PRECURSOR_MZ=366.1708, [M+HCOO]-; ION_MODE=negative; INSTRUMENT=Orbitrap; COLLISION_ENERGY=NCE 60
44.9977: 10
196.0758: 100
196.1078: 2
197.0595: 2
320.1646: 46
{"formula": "C21H23NO2", "fragments": "320.1646 C21H22NO2-", "name": "N-(4-benzoylphenyl)-3-cyclopentylpropanamide", "smiles": "O=C(CCC1CCCC1)Nc1ccc(C(=O)c2ccccc2)cc1"}
